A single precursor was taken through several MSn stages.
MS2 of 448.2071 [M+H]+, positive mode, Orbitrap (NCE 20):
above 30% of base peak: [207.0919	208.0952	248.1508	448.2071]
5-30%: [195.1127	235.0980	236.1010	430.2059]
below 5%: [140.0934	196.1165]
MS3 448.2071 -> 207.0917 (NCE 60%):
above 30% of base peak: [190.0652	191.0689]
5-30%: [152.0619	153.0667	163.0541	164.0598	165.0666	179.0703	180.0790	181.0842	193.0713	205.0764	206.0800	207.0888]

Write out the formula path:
C21H25F3N7O+ -(C7H14F3N5O)-> C14H11N2+
- Neutral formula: C21H24F3N7O
- Structure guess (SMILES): CNc1nc(C)nc(NC2CCCC(C(=O)NCc3ccc(C#N)cc3C(F)(F)F)C2)n1
